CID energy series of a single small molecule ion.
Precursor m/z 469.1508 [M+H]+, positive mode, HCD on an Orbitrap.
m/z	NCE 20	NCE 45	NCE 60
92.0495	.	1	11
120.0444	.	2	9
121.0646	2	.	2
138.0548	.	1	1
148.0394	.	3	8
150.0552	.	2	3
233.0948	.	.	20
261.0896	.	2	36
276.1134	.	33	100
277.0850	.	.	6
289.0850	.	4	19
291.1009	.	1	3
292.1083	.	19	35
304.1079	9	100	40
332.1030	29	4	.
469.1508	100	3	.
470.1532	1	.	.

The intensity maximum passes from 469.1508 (C26H21N4O5+) at low energy to 276.1134 (C17H14N3O+) at high energy.
{"fragments": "332.1030 C19H14N3O3+; 304.1079 C18H14N3O2+; 292.1083 C17H14N3O2+; 276.1134 C17H14N3O+; 92.0495 C6H6N+", "formula": "C26H20N4O5", "smiles": "COc1ccc(-c2cc(=O)n3c4ccccc4n(CC(=O)Nc4ccc5c(c4)OCO5)c3n2)cc1", "name": "N-(1,3-benzodioxol-5-yl)-2-[2-(4-methoxyphenyl)-4-oxopyrimido[1,2-a]benzimidazol-10(4H)-yl]acetamide"}
